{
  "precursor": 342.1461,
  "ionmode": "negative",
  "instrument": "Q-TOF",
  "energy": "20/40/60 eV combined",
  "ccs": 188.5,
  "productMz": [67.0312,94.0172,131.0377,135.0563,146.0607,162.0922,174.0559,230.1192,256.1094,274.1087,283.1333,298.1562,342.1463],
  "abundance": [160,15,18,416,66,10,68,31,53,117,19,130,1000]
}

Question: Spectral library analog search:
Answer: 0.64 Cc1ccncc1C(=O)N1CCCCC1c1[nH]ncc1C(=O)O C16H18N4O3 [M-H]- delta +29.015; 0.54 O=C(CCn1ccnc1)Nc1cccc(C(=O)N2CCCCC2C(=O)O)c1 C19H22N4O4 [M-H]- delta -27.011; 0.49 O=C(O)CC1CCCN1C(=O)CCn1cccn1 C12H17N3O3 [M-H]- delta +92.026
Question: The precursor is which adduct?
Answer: [M-H]-
Question: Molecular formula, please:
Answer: C18H21N3O4
Question: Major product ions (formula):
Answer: 298.1562 C17H20N3O2-; 274.1087 C15H16NO4-; 174.0559 C10H8NO2-; 135.0563 C7H7N2O-; 67.0312 C3H3N2-
Question: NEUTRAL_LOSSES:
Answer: CO2 (carbon dioxide) to 298.1562
Question: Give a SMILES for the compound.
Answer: COc1ccc(C(=O)O)c2c1CN(C(=O)CC(C)n1cccn1)CC2
Question: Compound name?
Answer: 8-methoxy-2-[3-(1H-pyrazol-1-yl)butanoyl]-1,2,3,4-tetrahydroisoquinoline-5-carboxylic acid
